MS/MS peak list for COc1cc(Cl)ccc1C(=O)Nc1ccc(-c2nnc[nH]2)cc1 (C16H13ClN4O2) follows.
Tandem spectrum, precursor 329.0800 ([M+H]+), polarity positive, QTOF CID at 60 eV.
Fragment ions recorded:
strong (>30%): 77.038 [C6H5+] 111.000 [C6H4Cl+] 125.987 133.064 160.075 169.006 [C8H6ClO2+] 187.062 [C9H7N4O+]
medium (5-30%): 97.992 [C5H3Cl+] 120.045 [C7H6NO+] 145.041 153.982 154.991 [C7H4ClO2+] 160.050
